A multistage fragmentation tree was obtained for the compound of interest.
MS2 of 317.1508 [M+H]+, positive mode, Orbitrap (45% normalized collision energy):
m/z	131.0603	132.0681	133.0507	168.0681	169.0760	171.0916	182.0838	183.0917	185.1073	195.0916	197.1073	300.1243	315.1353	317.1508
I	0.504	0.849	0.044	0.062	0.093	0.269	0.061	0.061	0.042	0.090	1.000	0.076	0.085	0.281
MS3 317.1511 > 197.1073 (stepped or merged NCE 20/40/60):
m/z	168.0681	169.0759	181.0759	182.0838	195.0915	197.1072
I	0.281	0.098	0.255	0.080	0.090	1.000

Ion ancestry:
C18H17N6+ -(C5H4N4)-> C13H13N2+
Which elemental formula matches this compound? C18H16N6
Name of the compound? 2-[4-(1,8-naphthyridin-2-yl)piperidin-1-yl]pyrimidine-4-carbonitrile
Identify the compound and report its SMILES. N#Cc1ccnc(N2CCC(c3ccc4cccnc4n3)CC2)n1
